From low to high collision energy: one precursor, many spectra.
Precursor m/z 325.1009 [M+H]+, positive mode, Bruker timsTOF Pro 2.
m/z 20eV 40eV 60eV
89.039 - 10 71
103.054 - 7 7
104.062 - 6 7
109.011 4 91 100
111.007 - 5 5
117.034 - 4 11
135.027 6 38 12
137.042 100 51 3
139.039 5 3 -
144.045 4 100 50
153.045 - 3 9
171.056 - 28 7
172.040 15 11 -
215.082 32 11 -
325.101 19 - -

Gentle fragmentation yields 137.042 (C8H9S+) as the main ion, while stronger fragmentation makes 109.011 (C6H5S+) the main ion.
- Neutral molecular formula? C18H16N2O2S
- Best-matching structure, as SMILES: O=C(NCCSc1ccccc1)c1cc2ccccc2c(=O)[nH]1
- Proper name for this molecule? 1-oxo-N-[2-(phenylsulfanyl)ethyl]-1,2-dihydroisoquinoline-3-carboxamide
